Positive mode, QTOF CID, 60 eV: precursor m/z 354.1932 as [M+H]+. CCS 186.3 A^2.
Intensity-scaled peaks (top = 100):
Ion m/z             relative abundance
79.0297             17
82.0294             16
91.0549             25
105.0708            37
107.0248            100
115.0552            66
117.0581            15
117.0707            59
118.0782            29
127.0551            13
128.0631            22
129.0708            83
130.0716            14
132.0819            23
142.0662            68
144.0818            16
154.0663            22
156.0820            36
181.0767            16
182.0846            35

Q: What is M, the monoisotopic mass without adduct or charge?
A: 353.1852
Q: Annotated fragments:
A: 142.0662 C10H8N+; 129.0708 C10H9+; 117.0707 C9H9+; 115.0552 C9H7+; 105.0708 C8H9+
Q: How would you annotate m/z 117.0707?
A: C9H9+
Q: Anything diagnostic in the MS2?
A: 91.0549 = benzyl/tropylium
Q: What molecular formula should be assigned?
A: C19H23N5O2
Q: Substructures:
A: tertiary amine, aniline nitrogen, benzene ring, morpholine, pyrimidine
Q: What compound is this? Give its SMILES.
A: Cc1cccc(C(CNc2ncnc3onc(C)c23)N2CCOCC2)c1
